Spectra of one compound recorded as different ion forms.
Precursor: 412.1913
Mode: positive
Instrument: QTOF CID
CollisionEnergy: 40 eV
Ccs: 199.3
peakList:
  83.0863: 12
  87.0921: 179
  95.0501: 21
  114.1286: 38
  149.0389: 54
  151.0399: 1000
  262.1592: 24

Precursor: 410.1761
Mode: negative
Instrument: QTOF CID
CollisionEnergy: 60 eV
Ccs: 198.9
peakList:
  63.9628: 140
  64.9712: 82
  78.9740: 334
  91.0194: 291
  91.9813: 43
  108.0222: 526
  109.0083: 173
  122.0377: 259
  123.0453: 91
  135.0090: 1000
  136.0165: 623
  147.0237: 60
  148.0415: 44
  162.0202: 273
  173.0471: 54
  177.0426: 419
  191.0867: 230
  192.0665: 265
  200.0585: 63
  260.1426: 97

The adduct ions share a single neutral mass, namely 411.1840 from 412.1913 as [M+H]+; 411.1834 from 410.1761 as [M-H]-.
Q: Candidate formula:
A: C19H29N3O5S
Q: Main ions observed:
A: from the [M-H]- precursor, 177.0426 C9H7NO3-; 162.0202 C8H4NO3-; 135.0090 C7H3O3-; 91.0194 C6H3O-; 78.9740 HNO2S-
Q: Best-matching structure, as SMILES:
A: O=S(=O)(N1CCN(C(=O)c2ccc(OC)cc2O)CC1)N(C)C1CCCCC1
